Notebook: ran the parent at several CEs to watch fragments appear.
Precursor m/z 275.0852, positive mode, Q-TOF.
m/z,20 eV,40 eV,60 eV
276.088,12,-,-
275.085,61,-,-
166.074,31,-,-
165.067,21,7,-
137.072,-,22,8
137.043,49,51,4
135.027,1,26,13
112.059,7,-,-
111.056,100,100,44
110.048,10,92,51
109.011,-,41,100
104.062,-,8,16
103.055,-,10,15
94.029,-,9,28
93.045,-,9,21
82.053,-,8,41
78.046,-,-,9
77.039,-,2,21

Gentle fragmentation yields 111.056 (C5H7N2O+) as the main ion, while stronger fragmentation makes 109.011 (C6H5S+) the main ion.
PRECURSOR_TYPE: [M+H]+
Fragmentation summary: 166.074 C8H10N2O2+, 165.067 C8H9N2O2+, 137.072 C7H9N2O+, 137.043 C8H9S+, 135.027 C8H7S+, 111.056 C5H7N2O+, 110.048 C5H6N2O+, 109.011 C6H5S+
Elemental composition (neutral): C14H14N2O2S
Can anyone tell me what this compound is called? N-(3-hydroxypyridin-2-yl)-2-(phenylsulfanyl)propanamide
Best-matching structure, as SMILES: CC(Sc1ccccc1)C(=O)Nc1ncccc1O
